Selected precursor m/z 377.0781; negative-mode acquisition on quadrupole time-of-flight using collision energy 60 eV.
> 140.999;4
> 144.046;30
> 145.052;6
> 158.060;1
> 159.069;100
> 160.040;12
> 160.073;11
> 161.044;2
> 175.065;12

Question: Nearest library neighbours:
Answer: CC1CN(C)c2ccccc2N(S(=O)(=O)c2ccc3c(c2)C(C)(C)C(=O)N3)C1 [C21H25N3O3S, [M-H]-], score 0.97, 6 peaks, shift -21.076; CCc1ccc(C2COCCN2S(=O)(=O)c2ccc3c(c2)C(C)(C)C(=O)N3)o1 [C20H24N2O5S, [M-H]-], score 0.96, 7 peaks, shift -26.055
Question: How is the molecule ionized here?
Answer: [M-H]-
Question: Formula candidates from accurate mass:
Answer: C18H16F2N2O3S (+1.1 ppm), C15H21Cl2FN4S (+1.5 ppm), C17H15FN2O7 (-2.5 ppm), C26H15FS (-6.5 ppm), C17H24ClFO2S2 (-9.7 ppm); 166 CHNOPSFCl formulas within 10 ppm
Question: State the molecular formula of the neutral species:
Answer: C18H16F2N2O3S
Question: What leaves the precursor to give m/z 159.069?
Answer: C8H6F2NO2S
Question: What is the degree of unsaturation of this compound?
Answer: 11
Question: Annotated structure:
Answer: c1(S(=O)(=O)N2Cc3cc(F)c(F)cc3C2)ccc2c(c1)C(C)(C)C(=O)N2
